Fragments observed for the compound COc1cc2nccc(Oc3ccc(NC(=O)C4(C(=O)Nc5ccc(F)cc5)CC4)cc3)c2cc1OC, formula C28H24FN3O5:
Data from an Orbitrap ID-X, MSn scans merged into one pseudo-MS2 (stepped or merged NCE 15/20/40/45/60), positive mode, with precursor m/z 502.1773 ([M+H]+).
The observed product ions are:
moz <- c(279.0760, 281.0921, 297.1229, 307.0708, 307.1076, 308.0786, 323.1021, 502.1771)
relInt <- c(137, 176, 284, 323, 85, 133, 999, 847)
ann <- c("C16H11N2O3+", "C16H13N2O3+", "C17H17N2O3+", "C17H11N2O4+", "C18H15N2O3+", "C17H12N2O4+", "C18H15N2O4+", "C28H25FN3O5+")
